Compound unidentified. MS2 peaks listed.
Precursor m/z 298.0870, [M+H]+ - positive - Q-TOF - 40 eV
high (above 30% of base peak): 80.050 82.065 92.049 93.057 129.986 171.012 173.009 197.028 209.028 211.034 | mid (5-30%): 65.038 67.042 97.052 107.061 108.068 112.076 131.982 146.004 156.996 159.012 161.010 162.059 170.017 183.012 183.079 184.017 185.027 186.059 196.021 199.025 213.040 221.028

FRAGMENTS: 209.028 C10H7ClFN2+, 197.028 C9H7ClFN2+, 171.012 C7H5ClFN2+, 129.986 C5H2ClFN+, 80.050 C5H6N+
FORMULA: C12H13ClFN5O
RDBE: 8
SMILES: Fc1cc(Cl)cnc1N1CC(OC)C(c2c[nH]nn2)C1
